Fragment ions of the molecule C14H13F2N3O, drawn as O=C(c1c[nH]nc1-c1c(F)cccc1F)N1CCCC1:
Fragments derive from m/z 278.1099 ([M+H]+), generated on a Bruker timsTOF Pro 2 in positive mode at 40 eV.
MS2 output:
151.0361: 6% / 152.0319: 5% / 180.0264: 14% / 207.0377: 100%
